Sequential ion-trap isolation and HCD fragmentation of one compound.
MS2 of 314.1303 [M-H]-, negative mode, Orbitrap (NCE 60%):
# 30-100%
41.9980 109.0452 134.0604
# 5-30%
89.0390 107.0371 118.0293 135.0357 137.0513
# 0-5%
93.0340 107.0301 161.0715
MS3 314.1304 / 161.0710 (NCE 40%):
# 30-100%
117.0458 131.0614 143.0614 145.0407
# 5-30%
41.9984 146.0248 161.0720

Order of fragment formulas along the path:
C17H17FN3O2-, minus C8H8FNO gives C9H9N2O-
Question: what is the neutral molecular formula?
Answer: C17H18FN3O2
Question: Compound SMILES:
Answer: COc1ccccc1NC(C)C(=O)NN=Cc1ccc(F)cc1
